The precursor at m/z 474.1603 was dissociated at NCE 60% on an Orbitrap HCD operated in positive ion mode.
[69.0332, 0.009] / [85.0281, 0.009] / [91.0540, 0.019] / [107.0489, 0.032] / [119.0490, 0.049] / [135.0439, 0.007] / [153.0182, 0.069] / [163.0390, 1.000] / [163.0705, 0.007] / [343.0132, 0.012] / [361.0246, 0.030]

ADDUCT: [M+NH4]+
NEUTRAL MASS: 456.1268
FORMULA: C20H24O12
FRAGMENTS: 163.0390 C9H7O3+; 153.0182 C7H5O4+; 119.0490 C8H7O+
CLASS: Phenylpropanoids and polyketides > Coumarins and derivatives > Coumarin glycosides
NP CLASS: Shikimates and Phenylpropanoids; Coumarins; Simple coumarins
SMILES: O=c1ccc2ccc(OC3OC(COC4OCC(O)(CO)C4O)C(O)C(O)C3O)cc2o1
NAME: apiosylskimmin
